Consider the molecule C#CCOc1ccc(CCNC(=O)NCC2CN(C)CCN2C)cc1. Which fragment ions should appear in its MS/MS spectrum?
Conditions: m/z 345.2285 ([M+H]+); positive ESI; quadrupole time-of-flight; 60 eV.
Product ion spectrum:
70.0668 [22]
72.0822 [12]
82.0664 [54]
84.0818 [100]
91.0551 [9]
96.0818 [17]
97.0770 [47]
98.0851 [7]
99.0922 [7]
111.0923 [9]
112.1005 [93]
113.0719 [18]
113.1079 [25]
115.0552 [9]
116.0631 [6]
121.0654 [7]
125.1084 [20]
127.1238 [38]
153.0901 [7]
170.1292 [43]
